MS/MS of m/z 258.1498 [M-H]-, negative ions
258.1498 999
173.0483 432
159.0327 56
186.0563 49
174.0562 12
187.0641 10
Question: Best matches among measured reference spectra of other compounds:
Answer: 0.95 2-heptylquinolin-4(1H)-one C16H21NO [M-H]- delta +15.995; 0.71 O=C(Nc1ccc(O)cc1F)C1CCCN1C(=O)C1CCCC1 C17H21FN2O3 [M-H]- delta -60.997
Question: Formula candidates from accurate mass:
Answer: C16H21NO2 (-0.6 ppm), C6H19F2N7O2 (+1.0 ppm), C9H21N7S (-3.2 ppm), C11H21F4NO (+4.4 ppm), C13H22FNO3 (-5.0 ppm); 6 CHNOPSFCl formulas within 5 ppm
Question: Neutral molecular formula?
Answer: C16H21NO2
Question: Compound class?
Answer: Quinolines and derivatives
Question: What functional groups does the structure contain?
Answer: benzene ring, pyridine
Question: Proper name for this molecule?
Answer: 2-HEPTYL-3-HYDROXY-4-QUINOLONE
Question: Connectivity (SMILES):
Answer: CCCCCCCc1[nH]c2ccccc2c(=O)c1O
Question: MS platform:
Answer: Orbitrap ID-X
Question: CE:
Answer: NCE 20/60 merged
